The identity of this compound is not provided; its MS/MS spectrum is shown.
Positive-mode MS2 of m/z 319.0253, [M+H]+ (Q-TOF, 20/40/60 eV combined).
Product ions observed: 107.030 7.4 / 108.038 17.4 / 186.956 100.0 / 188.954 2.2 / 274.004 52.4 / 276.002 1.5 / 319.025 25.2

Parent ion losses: CH3NO (formamide (or NH3 + CO)) to 274.004
Formula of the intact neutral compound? C12H13BrF2N2O
Output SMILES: NC(=O)C1CC(F)CN1Cc1cc(Br)ccc1F
